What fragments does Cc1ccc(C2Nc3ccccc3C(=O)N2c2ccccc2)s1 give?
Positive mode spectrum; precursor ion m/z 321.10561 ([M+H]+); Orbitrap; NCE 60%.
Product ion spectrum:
**ABUNDANT** 130.02855 [C8H4NO+]; 228.04808 [C13H10NOS+]
**LESS ABUNDANT** 200.05292 [C12H10NS+]; 95.04884; 120.04418 [C7H6NO+]; 77.03831 [C6H5+]
**LOW ABUNDANCE** 167.07294 [C12H9N+]; 105.03326 [C7H5O+]; 125.00532; 129.06967; 199.04509 [C12H9NS+]; 44.97922
